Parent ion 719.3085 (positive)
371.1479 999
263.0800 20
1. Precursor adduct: [2M+Na]+
2. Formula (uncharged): C20H20N4O2
3. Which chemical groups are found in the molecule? amide; benzene ring; pyridine; indole; pyrrolidine
4. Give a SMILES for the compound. O=C(Nc1cccc(C)n1)C1CCCN1C(=O)c1cccc2[nH]ccc12
5. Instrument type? Bruker timsTOF Pro 2
6. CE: 20/40/60 eV combined
7. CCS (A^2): 257.7
